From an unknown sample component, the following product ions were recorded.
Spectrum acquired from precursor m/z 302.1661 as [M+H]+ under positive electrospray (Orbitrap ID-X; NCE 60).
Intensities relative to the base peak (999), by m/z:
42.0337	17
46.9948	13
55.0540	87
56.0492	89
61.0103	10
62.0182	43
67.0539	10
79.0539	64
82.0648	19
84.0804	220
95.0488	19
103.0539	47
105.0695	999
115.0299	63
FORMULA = C17H20FN3O
SMILES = CC(c1ccccc1)N1CCC(Oc2ncc(F)cn2)CC1
